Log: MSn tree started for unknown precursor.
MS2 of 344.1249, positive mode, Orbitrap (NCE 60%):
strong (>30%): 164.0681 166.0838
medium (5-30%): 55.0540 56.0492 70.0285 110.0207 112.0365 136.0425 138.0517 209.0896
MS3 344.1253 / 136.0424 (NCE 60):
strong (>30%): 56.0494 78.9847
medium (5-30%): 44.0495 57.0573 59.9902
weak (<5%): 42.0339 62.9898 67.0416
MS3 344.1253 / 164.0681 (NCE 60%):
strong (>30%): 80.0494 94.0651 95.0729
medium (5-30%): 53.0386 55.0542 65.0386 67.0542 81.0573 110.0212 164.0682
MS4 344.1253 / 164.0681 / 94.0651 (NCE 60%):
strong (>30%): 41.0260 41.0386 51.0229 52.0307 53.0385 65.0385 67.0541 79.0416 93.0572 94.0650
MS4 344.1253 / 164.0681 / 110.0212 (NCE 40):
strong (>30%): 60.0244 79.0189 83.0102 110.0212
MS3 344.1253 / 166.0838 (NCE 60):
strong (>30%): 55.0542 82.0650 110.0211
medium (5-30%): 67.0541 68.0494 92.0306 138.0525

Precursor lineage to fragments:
C12H21F3N3O3S+, minus C8H11F3N2O gives C4H10NO2S+
C12H21F3N3O3S+, minus C5H12N2O3S gives C7H9F3N+, minus CHF3 gives C6H8N+
C12H21F3N3O3S+, minus C5H12N2O3S gives C7H9F3N+, minus C4H6 gives C3H3F3N+
C12H21F3N3O3S+, minus C5H10N2O3S gives C7H11F3N+
Question: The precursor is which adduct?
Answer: [M+H]+
Question: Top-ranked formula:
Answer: C12H20F3N3O3S
Question: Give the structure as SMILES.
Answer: O=C(NCC1CCN(CC(F)(F)F)C1)N1CCS(=O)(=O)CC1
